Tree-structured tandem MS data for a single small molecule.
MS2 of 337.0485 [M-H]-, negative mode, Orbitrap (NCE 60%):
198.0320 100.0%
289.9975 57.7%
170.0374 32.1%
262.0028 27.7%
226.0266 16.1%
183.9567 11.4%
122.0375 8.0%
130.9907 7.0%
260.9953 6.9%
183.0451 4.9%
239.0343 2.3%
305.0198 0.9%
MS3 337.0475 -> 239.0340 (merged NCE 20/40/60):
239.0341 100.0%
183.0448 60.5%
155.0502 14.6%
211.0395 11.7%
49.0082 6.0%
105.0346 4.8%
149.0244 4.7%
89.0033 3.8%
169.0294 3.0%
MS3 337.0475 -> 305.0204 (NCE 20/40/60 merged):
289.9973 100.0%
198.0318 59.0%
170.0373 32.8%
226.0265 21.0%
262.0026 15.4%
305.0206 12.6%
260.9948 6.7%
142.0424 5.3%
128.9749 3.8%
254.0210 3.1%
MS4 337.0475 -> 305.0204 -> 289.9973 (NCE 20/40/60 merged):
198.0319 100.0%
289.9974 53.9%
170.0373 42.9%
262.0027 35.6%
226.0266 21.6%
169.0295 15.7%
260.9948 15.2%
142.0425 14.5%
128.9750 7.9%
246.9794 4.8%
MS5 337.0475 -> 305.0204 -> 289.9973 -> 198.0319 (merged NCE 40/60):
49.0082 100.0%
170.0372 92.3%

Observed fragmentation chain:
C16H14ClO6- -(C2H7ClO2)-> C14H7O4-
C16H14ClO6- -(CH4O)-> C15H10ClO5- -(CH3)-> C14H7ClO5-
Question: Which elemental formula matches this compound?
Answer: C16H15ClO6
Question: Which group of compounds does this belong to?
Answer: Benzenoids > Benzene and substituted derivatives > Benzophenones
Question: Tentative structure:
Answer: COc1cc(O)c(C(=O)c2c(C)cc(O)cc2OC)c(O)c1Cl
Question: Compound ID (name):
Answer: Griseophenone B
